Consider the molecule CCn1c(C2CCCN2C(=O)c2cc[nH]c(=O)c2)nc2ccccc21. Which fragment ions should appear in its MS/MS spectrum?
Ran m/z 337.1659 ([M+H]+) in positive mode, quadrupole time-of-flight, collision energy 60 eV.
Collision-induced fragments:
mz,intensity
66.0350,5
92.0506,7
94.0296,31
119.0610,21
122.0242,24
131.0611,15
132.0687,22
145.0770,5
147.0928,9
155.0611,9
156.0690,100
169.0770,68
171.0927,70
183.0926,19
184.1003,31
199.1237,28
